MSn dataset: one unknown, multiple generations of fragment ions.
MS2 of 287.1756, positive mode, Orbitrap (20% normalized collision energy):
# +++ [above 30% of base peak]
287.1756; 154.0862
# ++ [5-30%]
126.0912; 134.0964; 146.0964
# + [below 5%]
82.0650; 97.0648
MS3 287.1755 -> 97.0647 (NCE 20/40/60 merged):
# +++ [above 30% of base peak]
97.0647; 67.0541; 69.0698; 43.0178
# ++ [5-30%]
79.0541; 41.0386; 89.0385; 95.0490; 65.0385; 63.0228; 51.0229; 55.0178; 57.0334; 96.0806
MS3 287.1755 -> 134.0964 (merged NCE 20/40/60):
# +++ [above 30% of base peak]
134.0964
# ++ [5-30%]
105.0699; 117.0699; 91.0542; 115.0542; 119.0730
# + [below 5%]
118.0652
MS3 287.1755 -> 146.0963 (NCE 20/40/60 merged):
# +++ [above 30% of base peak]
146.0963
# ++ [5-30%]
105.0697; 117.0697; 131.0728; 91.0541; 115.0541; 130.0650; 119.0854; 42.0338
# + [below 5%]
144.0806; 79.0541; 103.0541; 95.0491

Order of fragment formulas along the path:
C17H23N2O2+ -(C11H14N2O)-> C6H9O+
C17H23N2O2+ -(C8H11NO2)-> C9H12N+
C17H23N2O2+ -(C7H11NO2)-> C10H12N+
1. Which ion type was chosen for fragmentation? [M+H]+
2. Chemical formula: C17H22N2O2
3. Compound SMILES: O=C(N1CCc2ccccc2C1)C12CNCC1CCOC2
